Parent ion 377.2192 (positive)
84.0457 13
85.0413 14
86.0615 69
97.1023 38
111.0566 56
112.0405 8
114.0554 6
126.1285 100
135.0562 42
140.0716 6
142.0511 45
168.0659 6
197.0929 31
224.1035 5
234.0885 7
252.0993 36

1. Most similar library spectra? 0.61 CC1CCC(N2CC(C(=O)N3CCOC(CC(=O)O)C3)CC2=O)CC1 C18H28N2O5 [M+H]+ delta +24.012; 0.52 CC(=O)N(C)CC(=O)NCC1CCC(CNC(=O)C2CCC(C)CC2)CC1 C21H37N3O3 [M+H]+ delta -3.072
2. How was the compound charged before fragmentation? [M+H]+
3. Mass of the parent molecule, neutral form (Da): 376.2111
4. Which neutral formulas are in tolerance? C19H28N4O4 (+2.3 ppm), C19H28F4N2O (-4.9 ppm), C18H32O8 (+5.9 ppm), C16H32N4O4S (-6.7 ppm), C11H29FN6O7 (+10.0 ppm); 44 CHNOPSFCl formulas within 10 ppm
5. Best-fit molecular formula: C19H28N4O4
6. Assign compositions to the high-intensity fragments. 126.1285 C8H16N+; 111.0566 C5H7N2O+; 86.0615 C4H8NO+
7. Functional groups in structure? amide; lactam; alcohol; pyrrolidine
8. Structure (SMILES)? C(=O)(C1CC(=O)N(C2CCC(C)CC2)C1)N1CC(O)CC1c1nnc(C)o1
9. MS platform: Bruker timsTOF Pro 2
10. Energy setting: 40 eV
11. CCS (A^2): 190.1
